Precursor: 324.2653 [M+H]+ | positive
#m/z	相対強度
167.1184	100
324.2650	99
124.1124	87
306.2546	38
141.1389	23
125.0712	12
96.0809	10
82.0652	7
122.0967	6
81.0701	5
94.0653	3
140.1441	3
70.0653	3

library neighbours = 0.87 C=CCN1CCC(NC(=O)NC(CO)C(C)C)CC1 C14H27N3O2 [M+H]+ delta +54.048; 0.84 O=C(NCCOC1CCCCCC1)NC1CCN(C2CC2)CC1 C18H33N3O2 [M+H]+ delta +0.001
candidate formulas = C11H33N9S (+0.2 ppm), C18H33N3O2 (+2.3 ppm), C13H34ClN7 (+5.0 ppm), C11H30FN9O (+7.1 ppm); 7 CHNOPSFCl formulas within 10 ppm
formula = C18H33N3O2
fragments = 306.2546 C18H32N3O+, 167.1184 C9H15N2O+, 141.1389 C8H17N2+, 125.0712 C6H9N2O+, 124.1124 C8H14N+, 122.0967 C8H12N+, 96.0809 C6H10N+, 82.0652 C5H8N+
neutral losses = H2O (water) to 306.2546
smiles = C=CCN1CCC(NC(=O)NCC(C)(O)C2CCCCC2)CC1
instrument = Bruker timsTOF Pro 2
collision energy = stepped 20/40/60 eV
ccs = 184.7
